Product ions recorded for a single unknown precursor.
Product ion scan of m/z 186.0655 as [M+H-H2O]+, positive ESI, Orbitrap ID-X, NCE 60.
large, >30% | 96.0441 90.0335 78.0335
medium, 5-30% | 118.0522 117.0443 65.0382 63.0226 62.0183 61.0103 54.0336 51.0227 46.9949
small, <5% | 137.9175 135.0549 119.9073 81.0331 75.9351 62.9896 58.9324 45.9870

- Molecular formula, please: C10H9N3O2
- Proposed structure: Cc1cc(C(=O)O)nn1-c1ccccn1
